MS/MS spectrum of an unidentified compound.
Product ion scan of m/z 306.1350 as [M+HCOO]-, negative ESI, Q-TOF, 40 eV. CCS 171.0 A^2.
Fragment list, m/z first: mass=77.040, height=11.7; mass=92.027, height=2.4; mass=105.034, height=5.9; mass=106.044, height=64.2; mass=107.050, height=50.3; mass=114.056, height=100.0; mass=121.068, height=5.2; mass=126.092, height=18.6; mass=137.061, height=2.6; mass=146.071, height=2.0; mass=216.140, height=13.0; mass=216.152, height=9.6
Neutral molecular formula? C15H19NO3
Structure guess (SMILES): Cc1ccc(C(=O)N2CCC(C)(C(=O)O)C2)cc1C
